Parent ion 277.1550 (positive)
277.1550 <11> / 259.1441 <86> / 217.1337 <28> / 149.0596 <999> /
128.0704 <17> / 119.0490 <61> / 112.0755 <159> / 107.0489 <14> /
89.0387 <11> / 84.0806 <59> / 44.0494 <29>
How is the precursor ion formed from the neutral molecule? [M+H]+
Candidate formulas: C15H20N2O3 (+1.2 ppm), C8H20N8OS (-1.3 ppm), C13H22F2N2S (+2.0 ppm), C10H21ClN6O (+4.3 ppm), C13H25O4P (-4.8 ppm); 7 CHNOPSFCl formulas within 5 ppm
Best-fit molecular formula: C15H20N2O3
Identify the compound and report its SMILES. O=C1C(NC(=O)c2cccc(COC)c2)CCCN1C
MS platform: Orbitrap ID-X
CE: NCE 30%
